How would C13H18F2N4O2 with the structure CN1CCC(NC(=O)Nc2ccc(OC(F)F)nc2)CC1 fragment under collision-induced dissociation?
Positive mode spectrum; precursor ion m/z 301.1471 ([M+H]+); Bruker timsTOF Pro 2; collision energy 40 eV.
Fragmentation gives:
70.0664 4
96.0817 4
98.0973 100
115.1238 7
119.0247 10
139.0310 3
141.1029 14
187.0318 4
CCS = 173.1
